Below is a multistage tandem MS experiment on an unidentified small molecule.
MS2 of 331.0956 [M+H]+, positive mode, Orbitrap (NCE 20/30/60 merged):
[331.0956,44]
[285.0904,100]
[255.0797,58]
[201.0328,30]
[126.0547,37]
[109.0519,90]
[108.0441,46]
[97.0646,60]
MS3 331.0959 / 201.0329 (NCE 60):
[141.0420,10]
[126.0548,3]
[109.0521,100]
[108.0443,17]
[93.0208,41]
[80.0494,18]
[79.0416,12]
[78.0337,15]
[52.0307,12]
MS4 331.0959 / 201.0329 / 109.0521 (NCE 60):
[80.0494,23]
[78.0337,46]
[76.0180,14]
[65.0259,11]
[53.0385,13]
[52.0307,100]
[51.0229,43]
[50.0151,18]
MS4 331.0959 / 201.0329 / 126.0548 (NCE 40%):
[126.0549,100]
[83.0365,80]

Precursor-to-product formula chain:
C13H19N2O6S+, minus C6H10O3 gives C7H9N2O3S+, minus CH2NO2S gives C6H7NO+
C13H19N2O6S+, minus C6H10O3 gives C7H9N2O3S+, minus CHNOS gives C6H8NO2+
What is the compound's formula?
C13H18N2O6S
Can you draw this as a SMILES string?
c1(OC)cncc(S(=O)(=O)NCC2(C(=O)O)CCOCC2)c1
